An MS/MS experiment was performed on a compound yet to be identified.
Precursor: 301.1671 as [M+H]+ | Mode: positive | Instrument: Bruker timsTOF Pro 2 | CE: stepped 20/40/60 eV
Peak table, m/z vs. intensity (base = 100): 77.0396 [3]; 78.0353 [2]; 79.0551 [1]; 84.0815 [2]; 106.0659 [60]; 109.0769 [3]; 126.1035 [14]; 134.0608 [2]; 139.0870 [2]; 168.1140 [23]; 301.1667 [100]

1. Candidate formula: C16H20N4O2
2. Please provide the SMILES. Cc1nc(C2CCCN(C(=O)CCc3ccncc3)C2)no1
